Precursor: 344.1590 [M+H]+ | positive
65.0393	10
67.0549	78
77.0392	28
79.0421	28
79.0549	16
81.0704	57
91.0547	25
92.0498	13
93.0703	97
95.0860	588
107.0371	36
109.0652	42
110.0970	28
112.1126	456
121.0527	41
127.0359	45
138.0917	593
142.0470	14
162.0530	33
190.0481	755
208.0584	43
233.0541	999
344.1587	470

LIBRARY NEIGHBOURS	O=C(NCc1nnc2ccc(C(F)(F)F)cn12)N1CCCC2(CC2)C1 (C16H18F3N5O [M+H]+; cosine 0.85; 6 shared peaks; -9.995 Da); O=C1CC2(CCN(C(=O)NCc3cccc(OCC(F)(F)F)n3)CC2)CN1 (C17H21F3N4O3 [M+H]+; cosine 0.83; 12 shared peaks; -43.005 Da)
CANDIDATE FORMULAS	C16H20F3N3O2 (+2.8 ppm), C14H25N5OS2 (+4.9 ppm), C11H21ClF3N7 (+5.3 ppm), C11H21N9O2S (-6.3 ppm), C16H26NO5P (-9.1 ppm); 52 CHNOPSFCl formulas within 10 ppm
FORMULA	C16H20F3N3O2
GROUPS	urea; pyridine; pyrrolidine; trifluoromethyl
SMILES	O=C(NCc1cccc(OCC(F)(F)F)n1)N1CCC2CCCC21
NAME	rac-(3aR,6aR)-N-{[6-(2,2,2-trifluoroethoxy)pyridin-2-yl]methyl}-octahydrocyclopenta[b]pyrrole-1-carboxamide
INSTRUMENT	Bruker timsTOF Pro 2
COLLISION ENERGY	20/40/60 eV combined
CCS	175.2
